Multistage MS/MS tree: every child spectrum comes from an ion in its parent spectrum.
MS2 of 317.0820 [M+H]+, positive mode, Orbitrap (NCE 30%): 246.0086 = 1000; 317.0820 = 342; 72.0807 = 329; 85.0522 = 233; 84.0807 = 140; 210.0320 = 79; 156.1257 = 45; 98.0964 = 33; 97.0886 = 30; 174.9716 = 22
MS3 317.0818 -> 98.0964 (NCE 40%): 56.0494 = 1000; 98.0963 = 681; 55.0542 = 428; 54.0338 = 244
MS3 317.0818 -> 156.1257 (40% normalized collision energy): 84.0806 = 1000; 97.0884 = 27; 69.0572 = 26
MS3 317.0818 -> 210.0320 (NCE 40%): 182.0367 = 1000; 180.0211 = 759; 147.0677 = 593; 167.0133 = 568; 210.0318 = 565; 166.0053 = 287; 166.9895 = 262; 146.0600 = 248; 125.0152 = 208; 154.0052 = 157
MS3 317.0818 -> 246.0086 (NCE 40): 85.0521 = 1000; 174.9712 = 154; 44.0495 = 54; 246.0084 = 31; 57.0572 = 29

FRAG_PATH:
C14H19Cl2N2O2+ -(C8H7Cl2NO2)-> C6H12N+
C14H19Cl2N2O2+ -(C6H3Cl2O)-> C8H16N2O+
C14H19Cl2N2O2+ -(C4H10ClN)-> C10H9ClNO2+
C14H19Cl2N2O2+ -(C4H9N)-> C10H10Cl2NO2+
Give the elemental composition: C14H18Cl2N2O2. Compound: 2-(2,4-dichlorophenoxy)-N-[2-(1-pyrrolidinyl)ethyl]acetamide. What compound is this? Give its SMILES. O=C(COc1ccc(Cl)cc1Cl)NCCN1CCCC1.
